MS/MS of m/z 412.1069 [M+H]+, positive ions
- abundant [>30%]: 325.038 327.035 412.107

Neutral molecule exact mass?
411.0986
Candidate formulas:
C17H19FN3O6P (+0.2 ppm), C21H18ClN3O4 (+2.5 ppm), C12H23ClN7O3PS (-3.2 ppm), C15H18F4N3O4P (+6.1 ppm), C24H20Cl2FN (+9.6 ppm); 200 CHNOPSFCl formulas within 10 ppm
Molecular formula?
C21H18ClN3O4
Assign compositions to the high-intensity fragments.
325.038 C17H10ClN2O3+
Annotated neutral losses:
C4H9NO (morpholine) to 325.038
Which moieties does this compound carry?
amide, benzene ring, morpholine, aryl chloride
Structural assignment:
C1CN(C(=O)c2cccc(NC(=O)c3cc(-c4cccc(Cl)c4)no3)c2)CCO1
Instrument:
Bruker timsTOF Pro 2
Which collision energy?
20 eV
CCS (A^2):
209.7
